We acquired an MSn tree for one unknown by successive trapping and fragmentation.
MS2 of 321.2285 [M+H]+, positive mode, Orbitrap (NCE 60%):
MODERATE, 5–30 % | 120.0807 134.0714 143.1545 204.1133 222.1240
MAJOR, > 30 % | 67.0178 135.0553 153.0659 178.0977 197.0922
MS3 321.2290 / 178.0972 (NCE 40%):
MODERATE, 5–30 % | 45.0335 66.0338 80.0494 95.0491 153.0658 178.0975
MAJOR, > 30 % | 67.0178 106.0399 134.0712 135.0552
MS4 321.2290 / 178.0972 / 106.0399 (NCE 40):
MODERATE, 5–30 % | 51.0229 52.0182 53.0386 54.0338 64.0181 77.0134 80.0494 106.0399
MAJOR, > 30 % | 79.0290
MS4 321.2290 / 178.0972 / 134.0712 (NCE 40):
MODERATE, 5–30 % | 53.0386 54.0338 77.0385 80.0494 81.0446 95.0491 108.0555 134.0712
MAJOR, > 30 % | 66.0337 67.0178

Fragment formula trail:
C17H29N4O2+, minus C8H17NO gives C9H12N3O+, minus C4H8O gives C5H4N3+
C17H29N4O2+, minus C8H17NO gives C9H12N3O+, minus C2H4O gives C7H8N3+
Q: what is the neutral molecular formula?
C17H28N4O2
Canonical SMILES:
CC(C)CN1CCN(C(=O)c2n[nH]c3c2CC(C)OC3C)CC1
